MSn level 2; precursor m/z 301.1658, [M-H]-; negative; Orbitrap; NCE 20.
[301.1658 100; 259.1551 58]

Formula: C16H22N4O2
Smiles: CC(=O)N1CCC(C(=O)NC2CN(c3ccccn3)C2)CC1
